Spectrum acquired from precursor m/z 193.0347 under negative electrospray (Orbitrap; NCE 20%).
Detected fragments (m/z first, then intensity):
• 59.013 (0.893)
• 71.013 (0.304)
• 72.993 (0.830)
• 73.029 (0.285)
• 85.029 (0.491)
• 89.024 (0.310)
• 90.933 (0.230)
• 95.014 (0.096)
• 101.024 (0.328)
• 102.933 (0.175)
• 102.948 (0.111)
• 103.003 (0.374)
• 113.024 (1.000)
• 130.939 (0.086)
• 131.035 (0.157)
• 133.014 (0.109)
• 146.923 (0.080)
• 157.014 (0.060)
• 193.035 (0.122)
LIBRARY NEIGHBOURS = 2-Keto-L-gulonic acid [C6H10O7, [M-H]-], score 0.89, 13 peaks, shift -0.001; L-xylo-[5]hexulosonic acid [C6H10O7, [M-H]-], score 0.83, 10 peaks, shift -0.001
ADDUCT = [M-H]-
FORMULA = C6H10O7
FRAGMENTS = 113.024 C5H5O3-; 72.993 C2HO3-; 59.013 C2H3O2-
RDBE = 2
NP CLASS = Carbohydrates / Saccharides
SMILES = O=C(O)C1OC(O)C(O)C(O)C1O
NAME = D-GlcA
REPORTED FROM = Solanum lycopersicum, Eremurus turkestanicus, Eremurus roseolus, Eremurus luteus and 1 more
